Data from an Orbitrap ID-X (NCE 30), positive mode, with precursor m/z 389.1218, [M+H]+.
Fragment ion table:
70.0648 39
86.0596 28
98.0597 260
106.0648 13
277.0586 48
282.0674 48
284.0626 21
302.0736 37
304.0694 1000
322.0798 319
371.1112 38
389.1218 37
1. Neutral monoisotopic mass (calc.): 388.1147
2. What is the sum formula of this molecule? C19H15F3N4O2
3. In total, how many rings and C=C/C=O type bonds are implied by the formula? 13
4. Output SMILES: N#Cc1cc(C(=O)Nc2cccc(CN3CCCC3=O)c2)cnc1C(F)(F)F
